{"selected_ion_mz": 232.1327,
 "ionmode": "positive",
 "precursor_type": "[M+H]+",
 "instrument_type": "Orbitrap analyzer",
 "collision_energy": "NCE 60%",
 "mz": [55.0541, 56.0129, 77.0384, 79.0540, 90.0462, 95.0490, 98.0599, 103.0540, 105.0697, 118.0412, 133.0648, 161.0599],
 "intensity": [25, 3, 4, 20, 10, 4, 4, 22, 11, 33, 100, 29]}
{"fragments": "161.0599 C10H9O2+, 133.0648 C9H9O+, 118.0412 C8H6O+", "neutral_losses": "C4H9N (pyrrolidine) to 161.0599", "formula": "C14H17NO2", "rdbe": "7", "smiles": "COc1ccc(C=CC(=O)N2CCCC2)cc1", "name": "Piperlotine A", "reported_from": "Piper sarmentosum, Piper lolot"}
